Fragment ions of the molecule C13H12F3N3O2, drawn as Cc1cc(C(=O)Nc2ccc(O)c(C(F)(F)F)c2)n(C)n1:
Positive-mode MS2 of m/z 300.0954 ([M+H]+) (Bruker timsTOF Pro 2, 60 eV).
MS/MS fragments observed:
81.0454 / 13 | 97.0767 / 32 [C5H9N2+] | 101.0203 / 25 | 102.0155 / 23 | 108.0248 / 21 | 123.0557 / 40 [C6H7N2O+] | 128.0311 / 100 [C6H4F2N+] | 156.0258 / 20 [C7H4F2NO+]
Collision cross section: 170.6
